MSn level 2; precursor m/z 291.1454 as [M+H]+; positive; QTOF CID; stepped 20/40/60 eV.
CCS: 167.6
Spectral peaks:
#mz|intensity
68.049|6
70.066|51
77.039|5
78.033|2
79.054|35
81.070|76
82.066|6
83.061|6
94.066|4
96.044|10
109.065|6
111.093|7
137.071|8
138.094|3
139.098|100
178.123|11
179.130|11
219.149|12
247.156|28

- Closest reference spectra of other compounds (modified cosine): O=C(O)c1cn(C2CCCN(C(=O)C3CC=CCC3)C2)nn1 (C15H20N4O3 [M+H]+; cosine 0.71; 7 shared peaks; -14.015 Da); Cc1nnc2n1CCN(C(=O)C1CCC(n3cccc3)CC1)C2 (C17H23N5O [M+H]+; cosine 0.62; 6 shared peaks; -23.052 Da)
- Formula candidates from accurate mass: C14H18N4O3 (+0.8 ppm), C14H26O2S2 (+2.4 ppm), C10H22F3N2O2P (+3.5 ppm); 18 CHNOPSFCl formulas within 10 ppm
- What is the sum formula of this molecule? C14H18N4O3
- Annotated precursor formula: C14H19N4O3+
- Any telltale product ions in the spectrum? 70.066 = pyrrolinium (proline/pyrrolidine immonium)
- What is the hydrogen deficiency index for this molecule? 8
- Deduced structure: O=C(O)c1cn(C2CCN(C(=O)C3CC=CCC3)C2)nn1
- Title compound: 1-[1-(cyclohex-3-ene-1-carbonyl)pyrrolidin-3-yl]-1H-1,2,3-triazole-4-carboxylic acid
